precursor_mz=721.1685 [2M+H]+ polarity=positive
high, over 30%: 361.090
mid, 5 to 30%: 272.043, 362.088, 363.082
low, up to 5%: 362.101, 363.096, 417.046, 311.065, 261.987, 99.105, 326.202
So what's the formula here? C14H20N2O5S2
Calculated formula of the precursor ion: C28H41N4O10S4+
Any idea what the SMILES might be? CC1CCN(S(=O)(=O)c2ccc(C(=O)NC(C)C(=O)O)s2)CC1
Library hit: (2S)-2-({5-[(4-methylpiperidin-1-yl)sulfonyl]thiophen-2-yl}formamido)propanoic acid
Which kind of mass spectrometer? Bruker timsTOF Pro 2
Collision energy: 20/40/60 eV combined
Collision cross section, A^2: 260.4
